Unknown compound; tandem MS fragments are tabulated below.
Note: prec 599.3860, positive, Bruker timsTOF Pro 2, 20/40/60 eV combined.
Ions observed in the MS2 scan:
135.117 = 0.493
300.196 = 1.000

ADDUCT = [2M+H]+
NEUTRAL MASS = 299.1885
PRECURSOR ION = C38H51N2O4+
FRAGMENTS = 300.196 C19H26NO2+; 135.117 C10H15+
FORMULA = C19H25NO2
RDBE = 8
GROUPS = amide, methoxy, benzene ring
SMILES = COc1ccccc1CC(=O)NC12CC3CC(CC(C3)C1)C2
